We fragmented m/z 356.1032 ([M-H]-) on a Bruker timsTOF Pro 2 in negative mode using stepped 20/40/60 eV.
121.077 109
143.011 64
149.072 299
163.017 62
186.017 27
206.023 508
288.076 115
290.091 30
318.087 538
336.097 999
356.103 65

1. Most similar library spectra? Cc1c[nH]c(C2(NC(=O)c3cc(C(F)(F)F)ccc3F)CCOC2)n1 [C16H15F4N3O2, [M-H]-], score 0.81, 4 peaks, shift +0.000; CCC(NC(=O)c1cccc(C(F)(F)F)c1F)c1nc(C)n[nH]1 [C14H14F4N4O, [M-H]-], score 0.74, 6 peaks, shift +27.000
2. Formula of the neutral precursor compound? C16H15F4N3O2
3. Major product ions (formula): 336.097 C16H13F3N3O2-; 206.023 C8H4F4NO-; 149.072 C8H9N2O-
4. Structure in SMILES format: Cc1c[nH]c(C2(NC(=O)c3cccc(C(F)(F)F)c3F)CCOC2)n1
